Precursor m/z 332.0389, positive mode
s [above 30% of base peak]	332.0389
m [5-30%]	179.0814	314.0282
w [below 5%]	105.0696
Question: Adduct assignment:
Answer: [M+H]+
Question: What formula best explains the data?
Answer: C15H14BrN3O
Question: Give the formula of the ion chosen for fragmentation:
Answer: C15H15BrN3O+
Question: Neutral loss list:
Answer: H2O (water) to 314.0282
Question: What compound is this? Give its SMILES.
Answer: c1(C(=O)Nc2ccccc2Br)cc2c(nn1)CCCC2
Question: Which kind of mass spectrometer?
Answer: Orbitrap ID-X
Question: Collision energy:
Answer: 20% (normalized)
